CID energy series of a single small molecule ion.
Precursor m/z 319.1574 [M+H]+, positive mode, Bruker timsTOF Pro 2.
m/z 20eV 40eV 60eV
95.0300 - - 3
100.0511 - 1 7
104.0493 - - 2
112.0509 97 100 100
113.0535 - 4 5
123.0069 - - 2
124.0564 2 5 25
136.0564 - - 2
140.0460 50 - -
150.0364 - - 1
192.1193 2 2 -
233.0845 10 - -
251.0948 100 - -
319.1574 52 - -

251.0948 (C11H12FN4O2+) dominates at low energy and 112.0509 (C4H6N3O+) at high energy.
What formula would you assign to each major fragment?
251.0948 C11H12FN4O2+, 140.0460 C5H6N3O2+, 124.0564 C7H7FN+, 112.0509 C4H6N3O+
Deduce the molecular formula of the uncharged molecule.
C16H19FN4O2
Report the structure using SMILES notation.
Cn1cnn(CC(=O)N(c2cccc(F)c2)C2CCCC2)c1=O
